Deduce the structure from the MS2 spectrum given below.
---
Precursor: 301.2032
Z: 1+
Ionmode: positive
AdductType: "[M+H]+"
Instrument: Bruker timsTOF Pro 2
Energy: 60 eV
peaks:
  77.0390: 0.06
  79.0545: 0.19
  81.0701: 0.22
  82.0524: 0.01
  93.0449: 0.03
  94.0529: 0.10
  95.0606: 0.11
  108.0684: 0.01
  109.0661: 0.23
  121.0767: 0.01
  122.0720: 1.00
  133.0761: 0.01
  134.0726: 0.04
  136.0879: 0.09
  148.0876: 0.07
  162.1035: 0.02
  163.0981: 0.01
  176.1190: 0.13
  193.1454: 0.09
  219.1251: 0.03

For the [M+H]+ case the neutral comes to 301.2032 - 1.0073 = 300.1959 Da.
11 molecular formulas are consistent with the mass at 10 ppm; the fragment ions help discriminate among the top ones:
C14H25FN4O2 -0.8 ppm, 99%
C15H29N2O2P -2.5 ppm, 100%
C17H24N4O +3.0 ppm, 100%
Result: C17H24N4O (+3.0 ppm, RDBE 8). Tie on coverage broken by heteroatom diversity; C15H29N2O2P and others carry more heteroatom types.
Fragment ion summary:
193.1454 C10H17N4+, loss of C7H8O
176.1190 C10H14N3+, loss of C7H11NO
136.0879 C7H10N3+, loss of C10H15NO
122.0720 C6H8N3+, loss of C11H17NO
109.0661 C7H9O+, loss of C10H16N4
95.0606 C5H7N2+, loss of C12H18N2O
94.0529 C5H6N2+, loss of C12H19N2O
81.0701 C6H9+, loss of C11H16N4O
79.0545 C6H7+, loss of C11H18N4O
Structure: c1(N2CCC(NC(=O)C3C4CCCC43)CC2)cc(C)ncn1 (C17H24N4O).
